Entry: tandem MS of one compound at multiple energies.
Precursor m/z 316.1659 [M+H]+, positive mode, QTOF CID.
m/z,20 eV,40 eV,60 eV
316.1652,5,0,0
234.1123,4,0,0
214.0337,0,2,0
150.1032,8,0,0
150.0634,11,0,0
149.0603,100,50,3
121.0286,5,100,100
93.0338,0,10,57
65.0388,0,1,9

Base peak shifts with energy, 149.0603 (C9H9O2+) first, then 121.0286 (C7H5O2+) at the top of the ramp.
Q: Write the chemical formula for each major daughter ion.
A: 149.0603 C9H9O2+; 121.0286 C7H5O2+; 93.0338 C6H5O+
Q: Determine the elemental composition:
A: C17H21N3O3
Q: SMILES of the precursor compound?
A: CCOc1ccc(C(=O)NC2CCOC2c2cnn(C)c2)cc1
